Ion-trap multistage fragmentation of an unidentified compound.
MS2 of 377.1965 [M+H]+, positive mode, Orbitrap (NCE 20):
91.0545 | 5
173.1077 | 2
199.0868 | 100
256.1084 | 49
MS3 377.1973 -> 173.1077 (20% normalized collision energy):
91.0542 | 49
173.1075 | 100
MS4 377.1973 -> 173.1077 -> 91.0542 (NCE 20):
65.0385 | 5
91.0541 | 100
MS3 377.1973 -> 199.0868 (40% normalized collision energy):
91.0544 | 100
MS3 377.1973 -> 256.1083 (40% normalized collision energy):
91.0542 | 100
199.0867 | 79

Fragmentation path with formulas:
C22H25N4O2+ -(C11H12N2O2)-> C11H13N2+ -(C4H6N2)-> C7H7+
C22H25N4O2+ -(C10H14N2O)-> C12H11N2O+
C22H25N4O2+ -(C8H11N)-> C14H14N3O2+
Q: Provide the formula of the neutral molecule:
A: C22H24N4O2
Q: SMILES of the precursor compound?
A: O=C(NCC(=O)Nc1c(C)cccc1C)c1cnn(Cc2ccccc2)c1C
